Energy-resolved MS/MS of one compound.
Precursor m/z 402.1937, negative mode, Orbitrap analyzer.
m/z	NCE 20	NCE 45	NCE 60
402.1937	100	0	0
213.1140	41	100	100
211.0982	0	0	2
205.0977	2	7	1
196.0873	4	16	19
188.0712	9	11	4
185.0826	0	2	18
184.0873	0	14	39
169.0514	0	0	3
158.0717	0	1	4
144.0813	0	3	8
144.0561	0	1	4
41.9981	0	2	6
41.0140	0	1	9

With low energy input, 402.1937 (C23H24N5O2-) is the prominent product ion; with high energy input, 213.1140 (C12H13N4-) is.
Which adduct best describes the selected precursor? [M-H]-. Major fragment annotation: 213.1140 C12H13N4-, 196.0873 C12H10N3-, 188.0712 C11H10NO2-, 185.0826 C10H9N4-, 184.0873 C11H10N3-. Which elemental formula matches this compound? C23H25N5O2. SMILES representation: Cc1cc(C)cc(C(=O)NCC(=O)N2CCCC2c2nc(-c3ccccc3)n[nH]2)c1. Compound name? 3,5-dimethyl-N-{2-oxo-2-[2-(3-phenyl-1H-1,2,4-triazol-5-yl)pyrrolidin-1-yl]ethyl}benzamide.
